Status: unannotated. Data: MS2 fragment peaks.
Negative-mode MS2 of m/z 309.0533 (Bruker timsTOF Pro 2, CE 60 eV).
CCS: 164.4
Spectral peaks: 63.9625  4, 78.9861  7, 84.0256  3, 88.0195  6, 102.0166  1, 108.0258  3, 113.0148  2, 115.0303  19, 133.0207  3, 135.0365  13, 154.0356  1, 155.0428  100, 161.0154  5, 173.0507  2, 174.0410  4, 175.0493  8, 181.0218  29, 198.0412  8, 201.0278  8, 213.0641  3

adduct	[M-H]-
formula	C11H13F3N2O3S
smiles	CCC(=O)Nc1cc(C(F)(F)F)ccc1NS(C)(=O)=O
